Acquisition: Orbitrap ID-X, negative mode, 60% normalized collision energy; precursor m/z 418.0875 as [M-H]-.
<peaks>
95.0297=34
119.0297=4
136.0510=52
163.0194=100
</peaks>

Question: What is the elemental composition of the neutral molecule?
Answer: C19H18FN3O5S
Question: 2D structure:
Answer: Cc1nn(C2CCS(=O)(=O)C2)c(C)c1NC(=O)c1cc(=O)c2ccc(F)cc2o1
